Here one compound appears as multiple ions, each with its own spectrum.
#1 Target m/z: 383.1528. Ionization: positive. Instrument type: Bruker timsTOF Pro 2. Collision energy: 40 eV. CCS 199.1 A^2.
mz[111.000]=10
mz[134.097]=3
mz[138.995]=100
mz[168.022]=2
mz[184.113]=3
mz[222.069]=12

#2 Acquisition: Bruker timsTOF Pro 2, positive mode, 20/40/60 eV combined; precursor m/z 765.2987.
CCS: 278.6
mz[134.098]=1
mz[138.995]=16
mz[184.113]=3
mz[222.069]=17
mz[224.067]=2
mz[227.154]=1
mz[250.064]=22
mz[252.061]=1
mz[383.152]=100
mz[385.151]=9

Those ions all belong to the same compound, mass 382.1455 from 383.1528 as [M+H]+; 382.1457 from 765.2987 as [2M+H]+.
Composition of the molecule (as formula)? C22H23ClN2O2
Annotated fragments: from the [2M+H]+ precursor, 383.152 C22H24ClN2O2+; 250.064 C13H13ClNO2+; 222.069 C12H13ClNO+; 184.113 C13H14N+; 138.995 C7H4ClO+
Predicted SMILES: O=C(Nc1ccc2c(c1)CCC2)C1CCN(C(=O)c2ccc(Cl)cc2)CC1
So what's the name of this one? 1-(4-chlorobenzoyl)-N-(2,3-dihydro-1H-inden-5-yl)piperidine-4-carboxamide
